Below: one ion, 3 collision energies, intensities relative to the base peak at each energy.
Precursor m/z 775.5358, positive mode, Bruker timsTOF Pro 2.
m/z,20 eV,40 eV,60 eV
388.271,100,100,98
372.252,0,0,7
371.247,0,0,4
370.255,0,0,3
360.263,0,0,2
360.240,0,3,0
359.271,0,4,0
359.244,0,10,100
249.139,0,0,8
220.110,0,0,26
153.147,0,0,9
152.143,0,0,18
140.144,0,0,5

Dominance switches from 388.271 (C21H34N5O2+) to 359.244 (C20H31N4O2+) across the collision energy range.
Question: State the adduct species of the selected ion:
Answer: [2M+H]+
Question: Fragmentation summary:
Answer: 388.271 C21H34N5O2+; 359.244 C20H31N4O2+; 220.110 C11H14N3O2+; 152.143 C10H18N+
Question: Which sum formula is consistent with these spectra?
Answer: C21H33N5O2
Question: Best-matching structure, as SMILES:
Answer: CC1(C)CNC1C1CCN(C(=O)c2cc3n(n2)CC2(CCNCC2)OC3)CC1
